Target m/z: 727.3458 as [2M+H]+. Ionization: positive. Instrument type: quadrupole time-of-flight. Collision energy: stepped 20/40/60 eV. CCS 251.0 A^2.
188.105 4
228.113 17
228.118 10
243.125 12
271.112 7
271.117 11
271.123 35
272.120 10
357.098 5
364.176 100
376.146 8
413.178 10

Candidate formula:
C20H21N5O2
Structure, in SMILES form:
O=C(Nc1ccc2[nH]ncc2c1)C1CCCN(C(=O)Nc2ccccc2)C1
